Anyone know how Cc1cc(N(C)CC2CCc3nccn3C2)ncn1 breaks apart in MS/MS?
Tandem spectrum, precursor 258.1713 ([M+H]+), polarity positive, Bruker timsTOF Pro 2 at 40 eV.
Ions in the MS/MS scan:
68.0497 (3, C4H6N+), 81.0450 (12, C4H5N2+), 93.0453 (7, C5H5N2+), 95.0603 (7, C5H7N2+), 106.0529 (4, C6H6N2+), 107.0608 (5, C6H7N2+), 109.0762 (4, C6H9N2+), 119.0608 (14, C7H7N2+), 120.0683 (17, C7H8N2+), 121.0755 (8, C7H9N2+), 122.0730 (4, C6H8N3+), 124.0873 (19, C6H10N3+), 133.0764 (12, C8H9N2+), 135.0923 (100, C8H11N2+), 136.0877 (88, C7H10N3+), 160.0879 (3, C9H10N3+), 161.0941 (3, C9H11N3+), 162.1033 (6, C9H12N3+), 176.1190 (21, C10H14N3+), 258.1717 (7, C14H20N5+)
Ion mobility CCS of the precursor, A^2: 160.9
